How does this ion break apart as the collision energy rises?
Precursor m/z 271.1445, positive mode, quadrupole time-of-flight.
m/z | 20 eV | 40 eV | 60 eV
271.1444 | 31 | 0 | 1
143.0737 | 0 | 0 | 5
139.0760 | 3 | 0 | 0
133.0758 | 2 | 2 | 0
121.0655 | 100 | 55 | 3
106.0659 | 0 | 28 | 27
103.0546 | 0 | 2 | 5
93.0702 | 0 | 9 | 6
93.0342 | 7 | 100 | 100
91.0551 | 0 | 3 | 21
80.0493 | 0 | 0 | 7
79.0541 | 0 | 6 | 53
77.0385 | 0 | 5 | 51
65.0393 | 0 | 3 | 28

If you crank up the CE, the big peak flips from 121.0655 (C8H9O+) to 93.0342 (C6H5O+).
Adduct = [M+H-H2O]+
Formula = C16H20N2O3
Smiles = CCc1cccc(C(=O)NC2C3CCC(C3)C2C(=O)O)n1
